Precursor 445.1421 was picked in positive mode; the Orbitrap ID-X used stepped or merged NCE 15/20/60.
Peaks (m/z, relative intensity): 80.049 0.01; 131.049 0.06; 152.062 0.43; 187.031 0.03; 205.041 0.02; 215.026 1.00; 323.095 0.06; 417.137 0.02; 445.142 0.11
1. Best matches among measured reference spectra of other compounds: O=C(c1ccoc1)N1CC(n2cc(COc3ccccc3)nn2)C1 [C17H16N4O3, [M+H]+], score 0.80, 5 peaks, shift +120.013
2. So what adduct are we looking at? [M+H]+
3. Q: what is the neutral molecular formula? C25H21ClN4O2
4. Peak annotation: 215.026 C13H8ClO+, 187.031 C12H8Cl+, 152.062 C12H8+, 131.049 C9H7O+
5. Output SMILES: O=C(c1ccc(-c2cccc(Cl)c2)cc1)N1CC(n2cc(COc3ccccc3)nn2)C1
